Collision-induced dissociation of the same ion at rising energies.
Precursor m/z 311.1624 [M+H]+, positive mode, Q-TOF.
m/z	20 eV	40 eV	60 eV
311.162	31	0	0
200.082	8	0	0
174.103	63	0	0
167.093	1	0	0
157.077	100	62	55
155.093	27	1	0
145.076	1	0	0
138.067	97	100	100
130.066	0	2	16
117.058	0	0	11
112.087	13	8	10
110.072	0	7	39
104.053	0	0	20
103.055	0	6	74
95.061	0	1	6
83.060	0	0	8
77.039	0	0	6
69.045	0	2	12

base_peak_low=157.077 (C10H9N2+); base_peak_high=138.067 (C6H8N3O+)
{"fragments": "174.103 C10H12N3+; 157.077 C10H9N2+; 155.093 C6H11N4O+; 138.067 C6H8N3O+; 112.087 C5H10N3+; 110.072 C5H8N3+; 69.045 C3H5N2+", "formula": "C16H18N6O", "smiles": "Cc1cc(NC(=O)NCc2ncc(-c3ccccc3)[nH]2)nn1C"}
